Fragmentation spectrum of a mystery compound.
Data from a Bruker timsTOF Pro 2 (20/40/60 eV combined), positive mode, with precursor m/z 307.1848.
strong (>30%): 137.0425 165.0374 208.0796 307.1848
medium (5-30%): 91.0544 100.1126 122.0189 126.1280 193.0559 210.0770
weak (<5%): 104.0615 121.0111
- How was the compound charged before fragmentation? [M+H]+
- Proposed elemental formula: C17H26N2OS
- Which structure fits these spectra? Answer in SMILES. CSc1ccc(C)c(C(=O)NCCN2CCC(C)CC2)c1
- What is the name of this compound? 2-methyl-N-[2-(4-methylpiperidin-1-yl)ethyl]-5-(methylsulfanyl)benzamide
